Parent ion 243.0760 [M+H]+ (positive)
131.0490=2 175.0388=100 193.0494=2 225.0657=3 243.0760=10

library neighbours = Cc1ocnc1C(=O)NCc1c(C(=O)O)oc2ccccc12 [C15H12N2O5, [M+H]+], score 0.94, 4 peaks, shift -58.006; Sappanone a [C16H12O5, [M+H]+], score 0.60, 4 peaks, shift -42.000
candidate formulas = C13H10N2O3 (-1.7 ppm), C7H11N6O2P (+2.5 ppm), C8H19ClN2S2 (+3.7 ppm); 9 CHNOPSFCl formulas within 5 ppm
formula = C13H10N2O3
smiles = O=C(O)c1oc2ccccc2c1Cn1cccn1
instrument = Orbitrap ID-X
collision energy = NCE 20%
